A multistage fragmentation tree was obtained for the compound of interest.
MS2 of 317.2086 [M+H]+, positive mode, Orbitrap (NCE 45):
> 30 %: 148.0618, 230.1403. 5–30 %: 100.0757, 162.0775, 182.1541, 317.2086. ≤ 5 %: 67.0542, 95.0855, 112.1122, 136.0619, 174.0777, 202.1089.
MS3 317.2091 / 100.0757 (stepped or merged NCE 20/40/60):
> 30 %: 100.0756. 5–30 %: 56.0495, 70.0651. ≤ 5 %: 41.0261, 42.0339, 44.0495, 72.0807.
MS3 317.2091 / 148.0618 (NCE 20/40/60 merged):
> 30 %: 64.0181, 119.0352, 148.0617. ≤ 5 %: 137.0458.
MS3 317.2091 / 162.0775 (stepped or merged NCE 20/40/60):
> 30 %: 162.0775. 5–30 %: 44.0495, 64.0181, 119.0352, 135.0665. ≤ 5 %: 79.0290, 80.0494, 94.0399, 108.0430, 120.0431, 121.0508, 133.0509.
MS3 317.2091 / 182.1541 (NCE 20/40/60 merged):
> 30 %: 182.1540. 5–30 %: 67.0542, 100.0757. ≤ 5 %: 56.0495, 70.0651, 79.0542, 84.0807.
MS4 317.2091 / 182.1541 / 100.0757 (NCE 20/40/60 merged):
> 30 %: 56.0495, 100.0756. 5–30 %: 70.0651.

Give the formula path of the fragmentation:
C16H25N6O+, minus C11H15N5 gives C5H10NO+
C16H25N6O+, minus C10H19NO gives C6H6N5+
C16H25N6O+, minus C9H17NO gives C7H8N5+
C16H25N6O+, minus C5H5N5 gives C11H20NO+, minus C6H10 gives C5H10NO+
So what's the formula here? C16H24N6O
Identify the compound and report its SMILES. c12cn[nH]c1ncnc2N1CCC(CCN2CCOCC2)CC1
